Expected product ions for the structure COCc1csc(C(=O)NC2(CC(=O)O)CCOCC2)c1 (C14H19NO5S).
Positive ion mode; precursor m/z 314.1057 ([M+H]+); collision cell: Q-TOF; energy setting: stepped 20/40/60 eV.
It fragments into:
HIGH (30-100%) | 155.017 [C7H7O2S+], 172.043 [C7H10NO2S+], 125.006 [C6H5OS+]
MID (5-30%) | 97.012 [C5H5S+], 296.096 [C14H18NO4S+], 125.060 [C7H9O2+], 79.055 [C6H7+], 140.018 [C6H6NOS+], 314.106 [C14H20NO5S+]
LOW (0-5%) | 71.051 [C4H7O+], 100.077 [C5H10NO+], 254.085 [C12H16NO3S+]
